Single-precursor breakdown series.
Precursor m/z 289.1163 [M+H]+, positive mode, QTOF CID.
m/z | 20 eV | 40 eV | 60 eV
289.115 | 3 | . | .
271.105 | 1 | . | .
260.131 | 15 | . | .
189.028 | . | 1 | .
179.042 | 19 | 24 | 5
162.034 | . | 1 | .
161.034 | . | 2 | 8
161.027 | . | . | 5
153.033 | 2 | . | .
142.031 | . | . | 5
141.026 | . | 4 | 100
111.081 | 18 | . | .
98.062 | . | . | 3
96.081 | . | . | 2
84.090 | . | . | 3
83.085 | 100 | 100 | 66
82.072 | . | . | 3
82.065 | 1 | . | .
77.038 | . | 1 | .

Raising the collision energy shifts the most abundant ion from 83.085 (C6H11+) to 141.026 (C6H3F2N2+).
Q: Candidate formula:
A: C13H15F3N2O2
Q: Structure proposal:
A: O=C(Nc1cc(C(F)(F)F)c[nH]c1=O)C1CCCCC1
